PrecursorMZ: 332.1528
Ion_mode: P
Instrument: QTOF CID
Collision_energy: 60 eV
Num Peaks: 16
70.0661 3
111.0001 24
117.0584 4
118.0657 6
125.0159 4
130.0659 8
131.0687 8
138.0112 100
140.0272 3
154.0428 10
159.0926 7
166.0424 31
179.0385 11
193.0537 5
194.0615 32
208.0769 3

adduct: [M+H]+
fragments: 179.0385 C9H8ClN2+, 166.0424 C9H9ClN+, 154.0428 C8H9ClN+, 138.0112 C7H5ClN+, 111.0001 C6H4Cl+
diagnostic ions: 125.0159 = chlorobenzyl
formula: C18H22ClN3O
rdbe: 9
smiles: Clc1ccccc1N1CCN(Cc2noc3c2CCCC3)CC1
